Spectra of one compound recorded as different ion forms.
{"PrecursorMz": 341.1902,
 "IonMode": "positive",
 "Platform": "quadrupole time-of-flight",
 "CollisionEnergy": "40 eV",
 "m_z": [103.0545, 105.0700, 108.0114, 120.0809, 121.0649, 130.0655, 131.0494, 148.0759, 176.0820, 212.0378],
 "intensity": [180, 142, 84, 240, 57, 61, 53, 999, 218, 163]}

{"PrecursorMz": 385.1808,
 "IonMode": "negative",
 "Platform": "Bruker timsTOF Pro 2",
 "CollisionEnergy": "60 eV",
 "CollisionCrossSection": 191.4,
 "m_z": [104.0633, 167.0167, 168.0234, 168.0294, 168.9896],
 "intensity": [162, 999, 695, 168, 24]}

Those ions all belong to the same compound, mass 340.1829 from 341.1902 as [M+H]+; 340.1826 from 385.1808 as [M+HCOO]-.
Formula: C17H28N2O3S
Fragments: from the [M+HCOO]- precursor, 168.0234 C8H8O2S-; 167.0167 C8H7O2S-; 104.0633 C8H8-
Smiles: CC(C(=O)NC(C)C(C)(C)C)c1ccc(S(=O)(=O)N(C)C)cc1
